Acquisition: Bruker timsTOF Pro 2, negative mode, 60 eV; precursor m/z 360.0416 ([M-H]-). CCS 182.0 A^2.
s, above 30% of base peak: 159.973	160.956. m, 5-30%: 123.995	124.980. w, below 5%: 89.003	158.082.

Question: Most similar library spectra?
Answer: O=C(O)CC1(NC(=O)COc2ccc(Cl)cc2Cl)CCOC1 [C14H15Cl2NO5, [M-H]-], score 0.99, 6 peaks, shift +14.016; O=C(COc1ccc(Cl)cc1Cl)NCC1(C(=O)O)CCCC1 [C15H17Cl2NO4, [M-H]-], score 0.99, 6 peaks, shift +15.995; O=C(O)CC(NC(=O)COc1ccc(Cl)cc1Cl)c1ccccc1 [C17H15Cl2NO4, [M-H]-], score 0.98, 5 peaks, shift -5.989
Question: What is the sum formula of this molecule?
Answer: C15H17Cl2NO5
Question: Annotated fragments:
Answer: 160.956 C6H3Cl2O-, 124.980 C6H2ClO-
Question: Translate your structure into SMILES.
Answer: O=C(O)CC1(NC(=O)COc2ccc(Cl)cc2Cl)CCOCC1
Question: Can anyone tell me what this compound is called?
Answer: 2-{4-[2-(2,4-dichlorophenoxy)acetamido]oxan-4-yl}acetic acid
